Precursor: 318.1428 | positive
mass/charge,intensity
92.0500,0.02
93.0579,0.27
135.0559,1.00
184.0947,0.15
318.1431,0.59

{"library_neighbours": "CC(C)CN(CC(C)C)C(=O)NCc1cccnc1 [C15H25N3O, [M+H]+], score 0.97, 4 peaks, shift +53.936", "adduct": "[M+H]+", "formula": "C14H18F3N3O2", "fragments": "184.0947 C7H13F3NO+; 93.0579 C6H7N+", "smiles": "O=C(NCc1cccnc1)N1CCC(C(O)C(F)(F)F)CC1", "instrument": "Bruker timsTOF Pro 2", "collision_energy": "stepped 20/40/60 eV", "ccs": "176.3"}
